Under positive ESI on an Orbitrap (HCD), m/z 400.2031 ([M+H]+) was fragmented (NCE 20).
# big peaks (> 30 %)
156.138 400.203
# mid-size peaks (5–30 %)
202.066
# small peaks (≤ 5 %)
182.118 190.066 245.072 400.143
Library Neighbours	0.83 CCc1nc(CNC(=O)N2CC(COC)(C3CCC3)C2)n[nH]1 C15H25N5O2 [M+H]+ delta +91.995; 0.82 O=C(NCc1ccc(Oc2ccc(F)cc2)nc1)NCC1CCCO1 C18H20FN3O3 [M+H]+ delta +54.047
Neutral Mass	399.1958
Candidate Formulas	C22H26FN3O3 (0.0 ppm), C17H29F4N3OS (-2.3 ppm), C25H25N3O2 (+2.9 ppm), C19H33ClF3NS (-4.0 ppm), C17H29N5O4S (+4.5 ppm); 38 CHNOPSFCl formulas within 5 ppm
Formula	C22H26FN3O3
Smiles	O=C(NCc1ccc(Oc2cccnc2)c(F)c1)N1CCC(C2CCOCC2)C1
